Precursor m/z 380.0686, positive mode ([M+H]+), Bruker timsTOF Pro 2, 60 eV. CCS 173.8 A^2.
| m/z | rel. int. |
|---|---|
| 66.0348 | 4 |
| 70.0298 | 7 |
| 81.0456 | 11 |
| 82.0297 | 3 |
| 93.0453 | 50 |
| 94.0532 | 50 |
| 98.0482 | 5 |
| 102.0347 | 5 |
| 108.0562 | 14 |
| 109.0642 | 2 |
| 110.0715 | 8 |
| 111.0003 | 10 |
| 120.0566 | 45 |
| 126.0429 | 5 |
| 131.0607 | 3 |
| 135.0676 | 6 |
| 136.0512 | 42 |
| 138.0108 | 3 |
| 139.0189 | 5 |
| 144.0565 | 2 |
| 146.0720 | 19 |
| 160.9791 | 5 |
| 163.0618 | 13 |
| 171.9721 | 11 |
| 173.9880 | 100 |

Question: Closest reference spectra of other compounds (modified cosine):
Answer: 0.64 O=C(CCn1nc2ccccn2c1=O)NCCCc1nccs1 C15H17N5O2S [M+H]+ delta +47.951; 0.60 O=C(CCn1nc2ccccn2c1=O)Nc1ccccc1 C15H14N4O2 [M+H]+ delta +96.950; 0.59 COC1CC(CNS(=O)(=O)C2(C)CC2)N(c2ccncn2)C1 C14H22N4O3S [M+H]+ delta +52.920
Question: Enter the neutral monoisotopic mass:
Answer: 379.0603
Question: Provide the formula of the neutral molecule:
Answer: C16H15Cl2N5O2
Question: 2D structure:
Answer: O=C(NCc1ccncn1)NC1CCN(c2ccc(Cl)cc2Cl)C1=O
